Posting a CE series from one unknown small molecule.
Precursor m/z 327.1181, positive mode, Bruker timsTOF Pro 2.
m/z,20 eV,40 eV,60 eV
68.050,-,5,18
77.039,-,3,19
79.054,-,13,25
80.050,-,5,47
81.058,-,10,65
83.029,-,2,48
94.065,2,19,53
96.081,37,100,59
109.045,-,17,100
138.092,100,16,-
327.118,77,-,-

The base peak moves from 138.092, C8H12NO+, at the lowest energy to 109.045, C7H6F+, at the highest.
{"adduct": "[M+H]+", "formula": "C15H19FN2O3S", "smiles": "C(NS(=O)(=O)c1ccc(F)c(C)c1)c1ncc(C(C)(C)C)o1"}
